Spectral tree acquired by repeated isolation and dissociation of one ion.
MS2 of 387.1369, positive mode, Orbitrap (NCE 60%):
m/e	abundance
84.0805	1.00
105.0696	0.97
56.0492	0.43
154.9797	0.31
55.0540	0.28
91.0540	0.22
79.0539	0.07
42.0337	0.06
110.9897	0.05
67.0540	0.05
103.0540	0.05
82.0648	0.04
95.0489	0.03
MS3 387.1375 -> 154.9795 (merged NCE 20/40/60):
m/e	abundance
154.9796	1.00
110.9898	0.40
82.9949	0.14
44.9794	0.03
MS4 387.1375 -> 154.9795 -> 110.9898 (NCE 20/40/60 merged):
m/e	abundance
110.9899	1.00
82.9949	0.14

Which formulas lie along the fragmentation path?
C20H23N2O4S+ -(C14H20N2O)-> C6H3O3S+ -(CO2)-> C5H3OS+
Q: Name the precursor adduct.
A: [M+H]+
Q: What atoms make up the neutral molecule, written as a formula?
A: C20H22N2O4S
Q: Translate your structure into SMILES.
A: O=C(O)c1ccc(C(=O)NC2CCN(C(=O)CCc3ccccc3)CC2)s1
